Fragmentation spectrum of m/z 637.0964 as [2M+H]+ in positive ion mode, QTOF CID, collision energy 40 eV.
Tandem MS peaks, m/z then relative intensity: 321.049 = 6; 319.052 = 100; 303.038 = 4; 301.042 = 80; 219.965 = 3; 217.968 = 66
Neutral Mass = 318.0441
Formula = C12H15ClN2O4S
